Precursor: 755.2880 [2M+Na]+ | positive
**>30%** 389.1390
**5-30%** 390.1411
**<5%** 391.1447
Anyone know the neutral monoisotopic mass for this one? 366.1492. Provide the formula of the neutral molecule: C20H19FN4O2. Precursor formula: C40H38F2N8NaO4+. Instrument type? Bruker timsTOF Pro 2. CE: 20 eV. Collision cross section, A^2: 271.1.
